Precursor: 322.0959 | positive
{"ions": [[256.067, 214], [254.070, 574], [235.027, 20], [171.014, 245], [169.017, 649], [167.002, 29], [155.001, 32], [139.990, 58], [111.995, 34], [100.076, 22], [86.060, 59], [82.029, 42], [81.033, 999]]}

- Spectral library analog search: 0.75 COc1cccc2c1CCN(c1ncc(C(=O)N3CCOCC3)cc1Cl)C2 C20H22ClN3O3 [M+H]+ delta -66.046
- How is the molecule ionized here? [M+H]+
- Determine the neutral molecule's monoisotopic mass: 321.0880
- Elemental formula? C15H16ClN3O3
- List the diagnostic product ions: 100.076 = methylene-morpholinium
- Substructures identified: amide, pyridine, morpholine, furan, aryl chloride
- Assigned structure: O=C(c1cnc(NCc2ccco2)c(Cl)c1)N1CCOCC1
- Instrument: Bruker timsTOF Pro 2
- Energy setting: 40 eV
- CCS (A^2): 176.4
